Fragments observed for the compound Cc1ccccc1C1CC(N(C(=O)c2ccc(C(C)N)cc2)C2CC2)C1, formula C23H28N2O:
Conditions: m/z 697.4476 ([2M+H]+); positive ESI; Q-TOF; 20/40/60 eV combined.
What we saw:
strong (>30%): 349.228 148.077
medium (5-30%): 145.102
weak (<5%): 304.206
CCS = 270.9
